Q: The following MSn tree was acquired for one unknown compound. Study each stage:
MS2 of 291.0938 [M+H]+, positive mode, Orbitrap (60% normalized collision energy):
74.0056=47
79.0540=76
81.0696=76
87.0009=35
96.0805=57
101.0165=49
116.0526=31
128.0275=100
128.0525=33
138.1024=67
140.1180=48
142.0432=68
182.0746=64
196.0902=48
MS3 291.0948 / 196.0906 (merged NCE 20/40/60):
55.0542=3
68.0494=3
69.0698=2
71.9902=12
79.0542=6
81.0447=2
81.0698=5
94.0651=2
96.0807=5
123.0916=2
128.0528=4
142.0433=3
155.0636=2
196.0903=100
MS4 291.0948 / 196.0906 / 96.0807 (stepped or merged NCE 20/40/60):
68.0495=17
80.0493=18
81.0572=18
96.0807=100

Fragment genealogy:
C10H19N4O2S2+, minus CH5NO2S gives C9H14N3S+, minus C3H4N2S gives C6H10N+
formula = C10H18N4O2S2
smiles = c1(N2CCCCC2CNS(C)(=O)=O)nc(C)ns1
